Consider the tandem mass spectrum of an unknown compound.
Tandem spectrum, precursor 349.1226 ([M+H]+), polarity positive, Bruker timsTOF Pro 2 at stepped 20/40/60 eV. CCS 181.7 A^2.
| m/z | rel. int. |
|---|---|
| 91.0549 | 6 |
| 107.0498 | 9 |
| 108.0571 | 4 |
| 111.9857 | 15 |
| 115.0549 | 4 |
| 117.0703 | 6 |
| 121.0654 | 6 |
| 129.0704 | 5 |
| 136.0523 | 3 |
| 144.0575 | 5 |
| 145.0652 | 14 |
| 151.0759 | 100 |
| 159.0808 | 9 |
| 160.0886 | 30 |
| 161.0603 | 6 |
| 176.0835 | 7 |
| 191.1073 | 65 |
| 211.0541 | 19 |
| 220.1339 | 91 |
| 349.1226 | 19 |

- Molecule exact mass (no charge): 348.1144
- Give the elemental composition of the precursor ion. C17H21N2O4S+
- Propose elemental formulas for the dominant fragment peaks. 220.1339 C13H18NO2+; 191.1073 C12H15O2+; 160.0886 C11H12O+; 151.0759 C9H11O2+; 111.9857 C4H2NOS+
- Peak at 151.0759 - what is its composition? C9H11O2+
- Which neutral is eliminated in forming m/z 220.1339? C4H3NO2S
- Fingerprint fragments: 91.0549 = benzyl/tropylium
- Formula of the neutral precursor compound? C17H20N2O4S
- Count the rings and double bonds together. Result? 9
- Which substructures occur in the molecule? carboxylic acid, methoxy, tertiary amine, benzene ring, pyrrolidine, thiazole
- Proposed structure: C1CCC(c2ccc(OC)c(OC)c2)N1Cc1nc(C(=O)O)cs1
